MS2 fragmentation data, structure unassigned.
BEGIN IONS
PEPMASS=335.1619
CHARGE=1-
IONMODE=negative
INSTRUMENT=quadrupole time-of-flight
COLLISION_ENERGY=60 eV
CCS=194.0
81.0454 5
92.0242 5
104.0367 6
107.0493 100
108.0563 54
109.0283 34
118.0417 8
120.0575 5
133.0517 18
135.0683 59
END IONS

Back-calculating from [M-H]-, 335.1619 + 1.0073 yields a neutral mass of 336.1692 Da.
Even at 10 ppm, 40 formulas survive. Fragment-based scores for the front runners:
C13H20F4N6 +1.8 ppm, 100%
C17H24N2O5 +1.9 ppm, 100%
C18H20N6O -2.0 ppm, 100%
Candidates C18H20N6O and C13H20F4N6 explain the spectrum equally; C18H20N6O is correct (-2.0 ppm, RDBE 12).
Which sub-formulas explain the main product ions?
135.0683 C6H7N4-, loss of C12H12N2O
133.0517 C6H5N4-, loss of C12H14N2O
120.0575 C6H6N3-, loss of C12H13N3O
118.0417 C6H4N3-, loss of C12H15N3O
108.0563 C5H6N3-, loss of C13H13N3O
104.0367 C6H4N2-, loss of C12H15N4O
92.0242 C4H2N3-, loss of C14H17N3O
81.0454 C4H5N2-, loss of C14H14N4O
Fragment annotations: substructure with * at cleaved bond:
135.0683 *C1CN(*)CC1c1c[nH]nn1
133.0517 *C1CN(*)CC1c1c[nH]nn1
92.0242 *CC(*)c1c[nH]nn1
The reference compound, COC1CN(Cc2ccc(-c3ccccn3)nc2)CC1c1c[nH]nn1, has the formula C18H20N6O.
